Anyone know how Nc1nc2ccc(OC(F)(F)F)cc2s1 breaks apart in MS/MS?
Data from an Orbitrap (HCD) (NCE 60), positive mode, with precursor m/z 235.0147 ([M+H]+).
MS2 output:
major (30-100%) | 166.0199 [C7H6N2OS+] / 138.0249 [C6H6N2S+] / 235.0154 [C8H6F3N2OS+] / 150.0249 [C7H6N2S+] / 208.0044 / 164.0321 / 192.9934
moderate (5-30%) | 122.0060 [C6H4NS+] / 127.0014 / 149.0185 / 123.9979 / 83.0292 / 176.0323 / 96.0030 / 111.0139 / 68.9947 [CF3+]
